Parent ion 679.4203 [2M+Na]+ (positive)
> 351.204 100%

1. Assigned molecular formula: C20H28N2O2
2. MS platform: Bruker timsTOF Pro 2
3. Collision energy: 40 eV
4. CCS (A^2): 259.4
